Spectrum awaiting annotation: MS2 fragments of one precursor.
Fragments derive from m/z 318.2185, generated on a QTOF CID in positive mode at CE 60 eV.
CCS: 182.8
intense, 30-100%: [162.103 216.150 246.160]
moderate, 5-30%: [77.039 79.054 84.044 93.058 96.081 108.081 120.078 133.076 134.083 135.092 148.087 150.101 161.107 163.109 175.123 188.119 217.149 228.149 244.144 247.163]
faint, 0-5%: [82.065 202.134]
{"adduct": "[M+H]+", "formula": "C18H27N3O2", "smiles": "CCOC1CC(O)C12CCN(c1cc(C)nc(C3CC3)n1)CC2"}
